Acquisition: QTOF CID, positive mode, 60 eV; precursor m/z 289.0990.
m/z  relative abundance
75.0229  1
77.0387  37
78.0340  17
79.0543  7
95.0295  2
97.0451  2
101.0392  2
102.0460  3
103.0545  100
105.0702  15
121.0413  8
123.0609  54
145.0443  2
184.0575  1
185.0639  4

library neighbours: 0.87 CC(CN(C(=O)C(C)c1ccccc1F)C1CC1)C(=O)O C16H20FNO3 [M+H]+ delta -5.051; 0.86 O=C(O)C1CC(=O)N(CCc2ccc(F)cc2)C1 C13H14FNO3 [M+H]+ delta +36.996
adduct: [M+H]+
candidate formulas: C8H13FN8OS (+0.1 ppm), C12H14F2N2O4 (-1.5 ppm), C15H13FN2O3 (+2.4 ppm); 46 CHNOPSFCl formulas within 10 ppm
formula: C15H13FN2O3
groups: carboxylic acid, amide, benzene ring, pyridine, aryl fluoride
smiles: CC(NC(=O)c1ccnc(C(=O)O)c1)c1ccc(F)cc1
name: 4-{[1-(4-fluorophenyl)ethyl]carbamoyl}pyridine-2-carboxylic acid
